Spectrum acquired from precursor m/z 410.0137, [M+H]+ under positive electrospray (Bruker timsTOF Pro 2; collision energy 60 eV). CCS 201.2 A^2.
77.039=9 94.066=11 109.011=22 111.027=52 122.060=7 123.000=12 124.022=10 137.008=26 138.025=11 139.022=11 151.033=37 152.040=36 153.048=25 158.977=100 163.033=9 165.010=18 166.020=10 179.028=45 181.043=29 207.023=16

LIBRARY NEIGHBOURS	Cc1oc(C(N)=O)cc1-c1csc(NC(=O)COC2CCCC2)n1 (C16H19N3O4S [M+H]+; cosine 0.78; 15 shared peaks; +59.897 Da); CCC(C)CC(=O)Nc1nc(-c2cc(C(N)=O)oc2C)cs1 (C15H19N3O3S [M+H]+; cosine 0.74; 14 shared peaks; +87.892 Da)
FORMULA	C17H13Cl2N3O3S
SMILES	Cc1oc(C(N)=O)cc1-c1csc(NC(=O)Cc2ccc(Cl)c(Cl)c2)n1
